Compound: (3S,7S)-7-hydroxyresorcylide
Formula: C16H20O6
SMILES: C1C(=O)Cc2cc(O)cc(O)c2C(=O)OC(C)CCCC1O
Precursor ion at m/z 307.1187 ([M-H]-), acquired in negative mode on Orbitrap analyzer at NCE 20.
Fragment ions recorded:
[191.035   15, 263.128   5, 289.107   2, 307.117   100]
